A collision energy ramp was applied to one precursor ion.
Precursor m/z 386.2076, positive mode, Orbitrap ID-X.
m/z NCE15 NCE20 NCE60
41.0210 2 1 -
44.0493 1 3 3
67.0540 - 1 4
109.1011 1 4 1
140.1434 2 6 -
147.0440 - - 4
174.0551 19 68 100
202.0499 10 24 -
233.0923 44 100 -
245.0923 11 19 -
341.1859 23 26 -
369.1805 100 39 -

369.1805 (C21H25N2O4+) is most intense at low collision energy but is overtaken by 174.0551 (C10H8NO2+) at high collision energy.
Adduct: [M+H]+
Anyone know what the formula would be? C21H27N3O4
Elucidated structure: Cc1ccc2c(c1)C(=O)N(CC(=O)N(CCC1CCCCC1)CC(N)=O)C2=O
